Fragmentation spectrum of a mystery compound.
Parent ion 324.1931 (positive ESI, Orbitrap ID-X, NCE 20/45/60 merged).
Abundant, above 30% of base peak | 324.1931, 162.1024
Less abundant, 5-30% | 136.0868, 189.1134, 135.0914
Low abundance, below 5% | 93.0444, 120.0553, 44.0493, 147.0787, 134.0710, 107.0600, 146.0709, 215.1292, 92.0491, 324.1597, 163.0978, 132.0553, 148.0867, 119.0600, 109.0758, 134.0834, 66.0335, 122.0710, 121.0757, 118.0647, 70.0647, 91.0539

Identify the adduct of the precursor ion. [M+H]+. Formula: C17H21N7. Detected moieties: piperazine; pyrazole; pyrimidine. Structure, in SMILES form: Cc1cc(N2CCN(c3ncncc3C)CC2)n2nc(C)cc2n1.
